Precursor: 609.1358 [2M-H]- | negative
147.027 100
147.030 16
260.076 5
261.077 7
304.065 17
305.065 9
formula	C15H15NO4S
precursor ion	C30H29N2O8S2-
groups	carboxylic acid, amide, benzene ring, morpholine, thiophene
smiles	Cc1c(C(=O)N2CCOC(C(=O)O)C2)sc2ccccc12
name	4-(3-methyl-1-benzothiophene-2-carbonyl)morpholine-2-carboxylic acid
instrument	Bruker timsTOF Pro 2
collision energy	60 eV
ccs	224.4
